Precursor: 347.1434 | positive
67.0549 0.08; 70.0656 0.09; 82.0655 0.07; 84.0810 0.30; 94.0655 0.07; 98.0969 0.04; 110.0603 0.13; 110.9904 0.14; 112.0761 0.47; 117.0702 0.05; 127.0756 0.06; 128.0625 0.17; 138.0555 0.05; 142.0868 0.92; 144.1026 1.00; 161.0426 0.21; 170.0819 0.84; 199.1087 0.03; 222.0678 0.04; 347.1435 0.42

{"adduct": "[M+H]+", "neutral_mass": "346.1351", "formula": "C18H22N2O3S", "fragments": "170.0819 C8H12NO3+, 144.1026 C7H14NO2+, 142.0868 C7H12NO2+, 112.0761 C6H10NO+, 84.0810 C5H10N+", "diagnostic_ions": "84.0810 = tetrahydropyridinium (piperidine type)", "smiles": "COC(=O)C1CCN(C(=O)NCCc2csc3ccccc23)CC1", "instrument": "Bruker timsTOF Pro 2", "collision_energy": "stepped 20/40/60 eV", "ccs": "177.7"}
